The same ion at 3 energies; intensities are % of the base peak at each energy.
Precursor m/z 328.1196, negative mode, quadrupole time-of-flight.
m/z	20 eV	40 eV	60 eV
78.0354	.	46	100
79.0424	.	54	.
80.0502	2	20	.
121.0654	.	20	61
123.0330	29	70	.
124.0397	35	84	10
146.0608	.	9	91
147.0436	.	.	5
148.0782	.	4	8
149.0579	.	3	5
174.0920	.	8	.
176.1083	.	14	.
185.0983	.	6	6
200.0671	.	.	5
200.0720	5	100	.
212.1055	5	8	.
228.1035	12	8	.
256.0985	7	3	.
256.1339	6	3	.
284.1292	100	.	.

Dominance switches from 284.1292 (C17H18NO3-) to 78.0354 (C5H4N-) across the collision energy range.
Adduct	[M-H]-
Formula	C18H19NO5
Name	5-{[(4S)-7,8-dimethyl-3,4-dihydro-2H-1-benzopyran-4-yl]carbamoyl}-3-methylfuran-2-carboxylic acid
Smiles	O1CCC(NC(=O)c2cc(C)c(C(=O)O)o2)c2ccc(C)c(C)c21
